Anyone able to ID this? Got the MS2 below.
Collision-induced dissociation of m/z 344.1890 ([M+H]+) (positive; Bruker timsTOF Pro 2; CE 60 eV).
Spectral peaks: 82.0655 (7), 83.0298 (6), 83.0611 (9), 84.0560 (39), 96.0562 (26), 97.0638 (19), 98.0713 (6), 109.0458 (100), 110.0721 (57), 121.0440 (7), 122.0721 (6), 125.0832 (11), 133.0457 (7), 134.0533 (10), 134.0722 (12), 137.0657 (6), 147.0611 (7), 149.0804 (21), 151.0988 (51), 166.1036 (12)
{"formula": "C18H22FN5O", "smiles": "Cc1nnc2n1CC(C(=O)NC1(Cc3ccc(F)cc3)CC1)N(C)C2"}
